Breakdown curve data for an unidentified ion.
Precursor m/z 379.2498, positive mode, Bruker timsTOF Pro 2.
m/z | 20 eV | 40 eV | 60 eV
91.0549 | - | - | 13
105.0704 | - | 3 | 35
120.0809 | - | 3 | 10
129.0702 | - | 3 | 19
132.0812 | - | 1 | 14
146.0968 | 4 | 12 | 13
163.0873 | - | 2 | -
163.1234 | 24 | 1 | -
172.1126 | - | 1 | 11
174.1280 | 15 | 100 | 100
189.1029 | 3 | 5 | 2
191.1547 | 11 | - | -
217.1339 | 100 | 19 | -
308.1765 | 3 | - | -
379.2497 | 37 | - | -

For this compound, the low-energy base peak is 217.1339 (C13H17N2O+) and the high-energy base peak is 174.1280 (C12H16N+).
1. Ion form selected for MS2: [M+H]+
2. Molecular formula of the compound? C23H30N4O
3. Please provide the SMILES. c1cccc2c1C(CNC(=O)NC(CN1CCCC1)c1ccccc1)NCC2
